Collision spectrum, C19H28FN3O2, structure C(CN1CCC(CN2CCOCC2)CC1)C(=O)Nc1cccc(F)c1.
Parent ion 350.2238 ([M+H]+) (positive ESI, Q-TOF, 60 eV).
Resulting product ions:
strong (>30%): 138.0353 112.1125 110.0968 110.0405
medium (5-30%): 166.0667 138.0719 108.0813 98.0969 95.0733 95.0296 94.0657 82.0657
Ion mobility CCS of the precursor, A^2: 195.8
